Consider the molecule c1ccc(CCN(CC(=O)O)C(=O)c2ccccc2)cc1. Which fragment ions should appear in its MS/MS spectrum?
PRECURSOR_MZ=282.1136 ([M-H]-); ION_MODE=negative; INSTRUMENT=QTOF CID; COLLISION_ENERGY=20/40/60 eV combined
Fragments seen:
STRONG, > 30 %	134.061, 91.055, 282.113
MEDIUM, 5–30 %	146.061, 178.051, 77.039, 132.045, 119.049, 195.081
WEAK, ≤ 5 %	220.113
